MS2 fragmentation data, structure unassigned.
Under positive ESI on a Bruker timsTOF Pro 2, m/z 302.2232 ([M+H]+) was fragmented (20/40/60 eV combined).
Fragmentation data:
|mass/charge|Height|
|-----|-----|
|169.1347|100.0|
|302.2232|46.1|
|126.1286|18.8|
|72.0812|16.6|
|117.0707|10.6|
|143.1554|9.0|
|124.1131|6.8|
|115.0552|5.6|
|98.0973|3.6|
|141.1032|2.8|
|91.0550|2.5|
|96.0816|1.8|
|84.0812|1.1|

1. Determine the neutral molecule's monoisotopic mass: 301.2154
2. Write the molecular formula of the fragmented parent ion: C18H28N3O+
3. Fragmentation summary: 169.1347 C9H17N2O+; 143.1554 C8H19N2+; 126.1286 C8H16N+; 124.1131 C8H14N+; 117.0707 C9H9+; 115.0552 C9H7+; 98.0973 C6H12N+; 72.0812 C4H10N+
4. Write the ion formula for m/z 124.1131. C8H14N+
5. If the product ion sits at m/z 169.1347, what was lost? C9H11N
6. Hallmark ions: 91.0550 = benzyl/tropylium
7. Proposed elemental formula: C18H27N3O
8. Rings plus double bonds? 7
9. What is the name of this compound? 3-(2,3-dihydro-1H-inden-2-yl)-1-[(1-ethylpiperidin-3-yl)methyl]urea
10. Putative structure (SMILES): CCN1CCCC(CNC(=O)NC2Cc3ccccc3C2)C1
